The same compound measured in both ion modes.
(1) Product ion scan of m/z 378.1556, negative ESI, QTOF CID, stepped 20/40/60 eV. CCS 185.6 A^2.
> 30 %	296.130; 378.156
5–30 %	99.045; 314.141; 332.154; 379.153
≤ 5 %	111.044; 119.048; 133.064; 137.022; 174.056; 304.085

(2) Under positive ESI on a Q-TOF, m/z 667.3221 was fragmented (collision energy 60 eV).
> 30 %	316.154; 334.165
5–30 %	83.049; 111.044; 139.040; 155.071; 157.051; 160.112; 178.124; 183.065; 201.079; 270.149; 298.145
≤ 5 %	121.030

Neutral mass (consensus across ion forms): 333.1574 from 378.1556 as [M+HCOO]-, 333.1574 from 667.3221 as [2M+H]+
formula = C18H23NO5
fragments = from the [M+HCOO]- precursor, 332.154 C18H22NO5-, 314.141 C18H20NO4-, 296.130 C18H18NO3-, 99.045 C5H7O2-
smiles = CC1(c2ccccc2)CN(C(=O)C2=CC(O)C(O)C(O)C2)CCO1
name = (1R,2S,3R)-5-(2-methyl-2-phenylmorpholine-4-carbonyl)cyclohex-4-ene-1,2,3-triol
